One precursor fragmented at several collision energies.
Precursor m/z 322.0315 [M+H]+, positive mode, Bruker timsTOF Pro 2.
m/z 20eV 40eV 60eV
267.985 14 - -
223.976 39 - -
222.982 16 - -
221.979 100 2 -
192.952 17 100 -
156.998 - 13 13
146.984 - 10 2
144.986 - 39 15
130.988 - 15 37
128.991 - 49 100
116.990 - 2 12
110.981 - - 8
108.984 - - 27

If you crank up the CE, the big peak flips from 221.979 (C7H6ClFNO2S+) to 128.991 (C6H3ClF+).
Fragments	267.985 C8H8ClFNO4S+, 221.979 C7H6ClFNO2S+, 192.952 C6H3ClFO2S+, 128.991 C6H3ClF+, 108.984 C6H2Cl+
Formula	C12H13ClFNO4S
Smiles	O=C(O)CN(CC1CC1)S(=O)(=O)c1ccc(F)cc1Cl
